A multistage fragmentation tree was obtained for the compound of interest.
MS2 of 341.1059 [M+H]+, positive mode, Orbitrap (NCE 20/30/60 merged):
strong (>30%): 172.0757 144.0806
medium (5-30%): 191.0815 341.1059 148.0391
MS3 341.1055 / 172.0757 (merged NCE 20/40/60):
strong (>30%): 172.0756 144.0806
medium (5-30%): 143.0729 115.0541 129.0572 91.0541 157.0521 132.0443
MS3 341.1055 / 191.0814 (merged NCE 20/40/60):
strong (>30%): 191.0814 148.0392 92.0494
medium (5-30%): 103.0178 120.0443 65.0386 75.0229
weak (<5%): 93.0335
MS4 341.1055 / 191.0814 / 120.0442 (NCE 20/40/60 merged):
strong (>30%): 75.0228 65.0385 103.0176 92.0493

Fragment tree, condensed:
C19H18ClN2O2+, minus C8H8ClNO gives C11H10NO+
{"formula": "C19H17ClN2O2", "smiles": "Cc1ccc2cc(CN(C)C(=O)c3cccc(Cl)c3)c(=O)[nH]c2c1"}
